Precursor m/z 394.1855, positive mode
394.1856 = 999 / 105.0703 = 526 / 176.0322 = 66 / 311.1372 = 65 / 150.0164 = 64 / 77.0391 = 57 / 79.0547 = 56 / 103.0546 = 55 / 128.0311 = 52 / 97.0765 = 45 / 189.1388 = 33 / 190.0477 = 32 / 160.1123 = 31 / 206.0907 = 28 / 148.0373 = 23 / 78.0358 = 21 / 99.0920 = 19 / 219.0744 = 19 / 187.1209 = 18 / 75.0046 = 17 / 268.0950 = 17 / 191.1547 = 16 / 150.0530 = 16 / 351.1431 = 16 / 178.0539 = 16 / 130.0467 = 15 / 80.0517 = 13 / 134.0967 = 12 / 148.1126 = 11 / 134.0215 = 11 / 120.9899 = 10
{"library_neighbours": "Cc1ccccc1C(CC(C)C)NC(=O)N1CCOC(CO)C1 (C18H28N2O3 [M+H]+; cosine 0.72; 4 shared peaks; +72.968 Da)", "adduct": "[M+H]+", "candidate_formulas": "C19H22F3N5O (+1.5 ppm), C15H27F4NO6 (+2.0 ppm), C21H28FNO3S (+2.1 ppm), C21H25F2NO4 (+7.8 ppm); 80 CHNOPSFCl formulas within 10 ppm", "formula": "C19H22F3N5O", "diagnostic_ions": "77.0391 = phenyl", "groups": "amide; tertiary amine; benzene ring; piperazine; trifluoromethyl", "smiles": "O=C(c1nnn(C2CC2)c1C(F)(F)F)N1CCN(CCc2ccccc2)CC1", "name": "1-[1-cyclopropyl-5-(trifluoromethyl)-1H-1,2,3-triazole-4-carbonyl]-4-(2-phenylethyl)piperazine", "instrument": "Bruker timsTOF Pro 2", "collision_energy": "stepped 20/40/60 eV", "ccs": "193.3"}
